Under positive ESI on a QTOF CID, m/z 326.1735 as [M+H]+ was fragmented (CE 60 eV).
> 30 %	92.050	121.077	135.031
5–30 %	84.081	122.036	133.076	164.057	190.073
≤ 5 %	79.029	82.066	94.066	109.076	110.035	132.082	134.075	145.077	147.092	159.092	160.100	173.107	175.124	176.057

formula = C16H19N7O
smiles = Cc1cccc(NCC2CCN(c3nc(=O)c4cn[nH]c4[nH]3)C2)n1
